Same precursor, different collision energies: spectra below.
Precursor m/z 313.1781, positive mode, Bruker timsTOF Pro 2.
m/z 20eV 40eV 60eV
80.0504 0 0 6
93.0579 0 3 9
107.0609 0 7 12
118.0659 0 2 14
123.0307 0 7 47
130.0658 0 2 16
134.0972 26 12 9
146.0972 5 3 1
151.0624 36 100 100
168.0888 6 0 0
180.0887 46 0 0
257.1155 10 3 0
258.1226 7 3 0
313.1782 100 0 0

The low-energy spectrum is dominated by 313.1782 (C16H21N6O+), the high-energy spectrum by 151.0624 (C6H7N4O+).
Identify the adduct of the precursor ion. [M+H]+. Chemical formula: C16H20N6O. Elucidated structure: c1(C(=O)N2CC(C)(C)C2c2ccncc2)nc2n(n1)CCCN2. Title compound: 4-(3,3-dimethyl-1-{4H,5H,6H,7H-[1,2,4]triazolo[1,5-a]pyrimidine-2-carbonyl}azetidin-2-yl)pyridine.
